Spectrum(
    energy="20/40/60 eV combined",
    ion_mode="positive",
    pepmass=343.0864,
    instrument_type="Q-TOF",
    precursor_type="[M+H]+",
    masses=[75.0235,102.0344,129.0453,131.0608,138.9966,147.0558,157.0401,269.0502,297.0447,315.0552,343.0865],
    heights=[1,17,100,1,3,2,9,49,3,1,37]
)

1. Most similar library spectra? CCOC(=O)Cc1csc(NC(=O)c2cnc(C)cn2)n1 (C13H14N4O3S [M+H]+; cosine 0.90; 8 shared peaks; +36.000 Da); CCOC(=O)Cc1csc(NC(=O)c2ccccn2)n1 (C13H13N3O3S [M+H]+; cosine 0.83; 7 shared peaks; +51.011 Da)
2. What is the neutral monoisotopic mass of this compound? 342.0787
3. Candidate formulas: C16H14N4O3S (+1.4 ppm), C13H15FN4O4S (-2.0 ppm), C14H16F5O2P (-4.9 ppm); 104 CHNOPSFCl formulas within 10 ppm
4. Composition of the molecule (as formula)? C16H14N4O3S
5. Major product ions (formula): 269.0502 C13H9N4OS+; 157.0401 C9H5N2O+; 129.0453 C8H5N2+
6. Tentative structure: O=C(Nc1nc(CC(=O)OCC)cs1)c1cnc2ccccc2n1
